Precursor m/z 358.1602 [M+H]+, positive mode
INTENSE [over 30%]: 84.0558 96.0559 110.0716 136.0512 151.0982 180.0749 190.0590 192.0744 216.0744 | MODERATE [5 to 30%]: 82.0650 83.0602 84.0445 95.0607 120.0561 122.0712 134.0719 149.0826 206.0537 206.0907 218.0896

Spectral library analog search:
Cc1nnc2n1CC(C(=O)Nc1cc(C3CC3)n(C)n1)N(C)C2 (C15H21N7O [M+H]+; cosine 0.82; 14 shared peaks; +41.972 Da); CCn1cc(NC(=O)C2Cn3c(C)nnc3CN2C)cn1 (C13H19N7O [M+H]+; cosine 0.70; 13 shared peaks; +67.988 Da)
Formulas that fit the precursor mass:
C10H24ClN7O5 (+0.5 ppm), C14H18F3N7O (+1.2 ppm), C13H28NO8P (-6.5 ppm), C10H23N5O9 (+9.4 ppm); 65 CHNOPSFCl formulas within 10 ppm
Which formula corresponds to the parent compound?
C14H18F3N7O
Fragmentation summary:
216.0744 C9H9F3N3+, 192.0744 C7H9F3N3+, 190.0590 C7H7F3N3+, 180.0749 C6H9F3N3+, 151.0982 C7H11N4+, 110.0716 C5H8N3+, 96.0559 C4H6N3+, 84.0558 C3H6N3+
Elucidated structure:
Cc1nnc2n1CC(C(=O)Nc1cc(C)n(CC(F)(F)F)n1)N(C)C2
Instrument:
Bruker timsTOF Pro 2
Energy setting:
60 eV
Collision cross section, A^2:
177.6
